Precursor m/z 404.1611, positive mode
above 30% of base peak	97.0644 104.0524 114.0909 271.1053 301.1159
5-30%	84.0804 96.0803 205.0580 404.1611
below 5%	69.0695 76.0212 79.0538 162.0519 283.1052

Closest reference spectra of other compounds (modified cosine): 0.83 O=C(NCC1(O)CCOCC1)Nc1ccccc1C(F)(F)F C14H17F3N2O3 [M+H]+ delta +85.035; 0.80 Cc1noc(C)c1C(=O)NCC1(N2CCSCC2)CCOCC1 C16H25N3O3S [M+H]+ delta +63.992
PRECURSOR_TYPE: [M+H]+
Candidate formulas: C16H35ClNO2PS2 (+0.7 ppm), C18H24F3N3O2S (-0.8 ppm), C11H24F2N7O5P (-1.6 ppm), C15H22F5N3O4 (+1.9 ppm), C21H26NO5P (-2.6 ppm); 62 CHNOPSFCl formulas within 5 ppm
Formula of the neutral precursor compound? C18H24F3N3O2S
Q: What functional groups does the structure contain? tertiary amine, urea, thioether, benzene ring, trifluoromethyl
Molecular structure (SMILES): O=C(NCC1(N2CCSCC2)CCOCC1)Nc1cccc(C(F)(F)F)c1
MS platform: Orbitrap ID-X
Energy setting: 30% (normalized)
